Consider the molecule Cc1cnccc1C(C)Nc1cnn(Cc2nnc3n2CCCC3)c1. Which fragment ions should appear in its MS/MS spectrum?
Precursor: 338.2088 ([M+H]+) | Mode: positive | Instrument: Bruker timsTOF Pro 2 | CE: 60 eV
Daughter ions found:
# mz;RelativeIntensity [%]
136.087;100
120.081;47
93.057;21
82.065;19
190.110;7
94.065;7
80.050;6
187.099;4
92.049;4
77.039;4
96.057;3
108.081;3
79.054;3
95.060;2
124.087;2
91.054;2
Ion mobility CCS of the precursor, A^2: 174.9
